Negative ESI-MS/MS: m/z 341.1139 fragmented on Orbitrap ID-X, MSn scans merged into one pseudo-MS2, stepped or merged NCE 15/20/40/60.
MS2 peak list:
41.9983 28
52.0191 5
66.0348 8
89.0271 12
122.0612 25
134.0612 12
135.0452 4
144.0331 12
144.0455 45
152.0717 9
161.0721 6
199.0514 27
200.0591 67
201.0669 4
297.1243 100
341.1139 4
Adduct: [M-H]-
Neutral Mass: 342.1216
Formula: C18H18N2O5
Fragments: 297.1243 C17H17N2O3-, 200.0591 C11H8N2O2-, 144.0455 C9H6NO-
Diagnostic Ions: 41.9983 = cyanate
Smiles: O=C(NC(C(=O)O)c1ccc2c(c1)CCO2)c1noc2c1CCCC2
Name: 2-(2,3-dihydro-1-benzofuran-5-yl)-2-[(4,5,6,7-tetrahydro-1,2-benzoxazol-3-yl)formamido]acetic acid
